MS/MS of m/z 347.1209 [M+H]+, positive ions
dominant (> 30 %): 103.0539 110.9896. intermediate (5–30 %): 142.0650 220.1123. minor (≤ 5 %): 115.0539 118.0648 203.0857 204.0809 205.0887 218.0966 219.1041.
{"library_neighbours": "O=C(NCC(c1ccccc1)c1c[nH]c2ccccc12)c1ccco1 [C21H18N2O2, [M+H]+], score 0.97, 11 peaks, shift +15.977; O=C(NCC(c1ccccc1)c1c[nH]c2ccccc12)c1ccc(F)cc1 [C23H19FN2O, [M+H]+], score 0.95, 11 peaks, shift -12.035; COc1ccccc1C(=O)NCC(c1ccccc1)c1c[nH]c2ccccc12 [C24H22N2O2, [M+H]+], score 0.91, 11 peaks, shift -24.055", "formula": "C21H18N2OS", "fragments": "220.1123 C16H14N+, 110.9896 C5H3OS+, 103.0539 C8H7+", "smiles": "O=C(NCC(c1ccccc1)c1c[nH]c2ccccc12)c1cccs1", "name": "N-[2-(1H-indol-3-yl)-2-phenylethyl]thiophene-2-carboxamide", "instrument": "Orbitrap ID-X", "collision_energy": "NCE 60"}
